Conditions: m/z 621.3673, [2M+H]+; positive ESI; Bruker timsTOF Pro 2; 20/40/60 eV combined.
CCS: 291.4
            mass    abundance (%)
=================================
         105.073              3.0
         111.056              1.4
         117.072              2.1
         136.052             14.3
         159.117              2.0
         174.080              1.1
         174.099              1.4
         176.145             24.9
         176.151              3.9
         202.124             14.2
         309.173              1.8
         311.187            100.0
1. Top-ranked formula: C18H22N4O
2. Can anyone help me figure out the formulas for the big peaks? 311.187 C18H23N4O+, 202.124 C13H16NO+, 176.145 C12H18N+, 136.052 C6H6N3O+
3. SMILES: Cc1ccccc1C1CCN(C(=O)Nc2ccnnc2C)CC1
